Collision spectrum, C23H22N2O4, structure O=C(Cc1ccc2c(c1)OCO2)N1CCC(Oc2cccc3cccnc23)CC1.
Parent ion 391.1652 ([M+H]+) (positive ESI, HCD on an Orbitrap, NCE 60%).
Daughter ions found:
mass <- c(42.0338, 55.0541, 56.0494, 67.0540, 84.0806, 118.0650, 135.0439, 146.0599, 176.0706)
rel_int <- c(3, 20, 29, 3, 100, 4, 29, 31, 13)
ann <- c("C2H4N+", "C4H7+", "C3H6N+", "C5H7+", "C5H10N+", "C8H8N+", "C8H7O2+", "C9H8NO+", "C10H10NO2+")
